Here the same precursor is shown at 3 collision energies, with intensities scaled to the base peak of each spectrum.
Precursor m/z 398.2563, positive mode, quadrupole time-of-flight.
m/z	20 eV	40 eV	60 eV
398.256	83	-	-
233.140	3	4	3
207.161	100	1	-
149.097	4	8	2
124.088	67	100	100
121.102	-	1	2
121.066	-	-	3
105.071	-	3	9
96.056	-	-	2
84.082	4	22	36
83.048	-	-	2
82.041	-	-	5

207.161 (C11H19N4+) dominates at low energy and 124.088 (C6H10N3+) at high energy.
1. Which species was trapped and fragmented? [M+H]+
2. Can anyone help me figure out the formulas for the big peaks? 207.161 C11H19N4+; 124.088 C6H10N3+; 84.082 C5H10N+
3. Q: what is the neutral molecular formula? C22H31N5O2
4. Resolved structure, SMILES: CCOc1cc(C)ccc1CNC(=O)N1CCCCC1c1nnc2n1CCCC2
5. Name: N-[(2-ethoxy-4-methylphenyl)methyl]-2-{5H,6H,7H,8H-[1,2,4]triazolo[4,3-a]pyridin-3-yl}piperidine-1-carboxamide
